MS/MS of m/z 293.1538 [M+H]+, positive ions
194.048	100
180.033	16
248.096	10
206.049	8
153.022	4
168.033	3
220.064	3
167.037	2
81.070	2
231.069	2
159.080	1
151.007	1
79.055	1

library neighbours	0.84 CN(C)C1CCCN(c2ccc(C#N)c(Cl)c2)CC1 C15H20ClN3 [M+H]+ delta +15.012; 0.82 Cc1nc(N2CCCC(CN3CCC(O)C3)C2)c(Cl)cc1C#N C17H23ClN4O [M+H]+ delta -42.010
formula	C15H21ClN4
fragments	248.096 C13H15ClN3+, 194.048 C9H9ClN3+, 180.033 C8H7ClN3+
groups	tertiary amine, nitrile, pyridine, aryl chloride
smiles	Cc1c(Cl)cnc(N2CCCC(N(C)C)CC2)c1C#N
instrument	Bruker timsTOF Pro 2
collision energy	40 eV
